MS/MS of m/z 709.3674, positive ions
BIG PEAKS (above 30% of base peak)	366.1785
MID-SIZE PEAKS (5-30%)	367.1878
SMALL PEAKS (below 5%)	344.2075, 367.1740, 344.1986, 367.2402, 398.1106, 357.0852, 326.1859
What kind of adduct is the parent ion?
[2M+Na]+
Which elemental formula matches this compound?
C19H25N3O3
Assign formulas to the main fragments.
366.1785 C19H25N3NaO3+
Assigned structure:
COc1ccc(-n2nc(C(=O)NCC3(O)CCCC3C)cc2C)cc1
Instrument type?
Bruker timsTOF Pro 2
Which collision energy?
60 eV
CCS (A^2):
261.1
